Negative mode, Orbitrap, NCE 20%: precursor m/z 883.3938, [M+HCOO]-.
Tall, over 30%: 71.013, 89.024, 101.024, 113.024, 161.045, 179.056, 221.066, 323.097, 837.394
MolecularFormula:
C42H62O17
Canonical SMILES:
C1CC2(C)C(CCC34OC35CC=C(C3=CC(=O)OC3)C5(C)CCC24)CC1OC1CC(OC)C(OC2OC(COC3OC(CO)C(O)C(O)C3O)C(O)C(O)C2O)C(C)O1
Which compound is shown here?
Dehydroadynerigenin beta-neritrioside
